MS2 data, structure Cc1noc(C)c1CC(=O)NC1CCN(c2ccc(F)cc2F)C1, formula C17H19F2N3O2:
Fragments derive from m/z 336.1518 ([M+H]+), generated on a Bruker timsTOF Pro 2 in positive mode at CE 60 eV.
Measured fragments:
68.050, 23 (C4H6N+); 110.061, 9; 113.020, 22 (C6H3F2+); 120.025, 18; 127.036, 13 (C7H5F2+); 140.031, 100 (C7H4F2N+); 142.047, 19 (C7H6F2N+); 182.078, 18 (C10H10F2N+)
Ion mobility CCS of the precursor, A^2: 179.1
